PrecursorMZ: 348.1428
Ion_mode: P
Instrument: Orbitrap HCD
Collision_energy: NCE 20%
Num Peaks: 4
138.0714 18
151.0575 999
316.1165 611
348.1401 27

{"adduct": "[M+H]+", "neutral_mass": "347.1355", "formula": "C19H22FNO2S", "groups": "amide, methoxy, benzene ring, thiophene, aryl fluoride", "smiles": "N(CC(OC)c1cccc(F)c1)C(=O)C1(c2cccs2)CCCC1"}
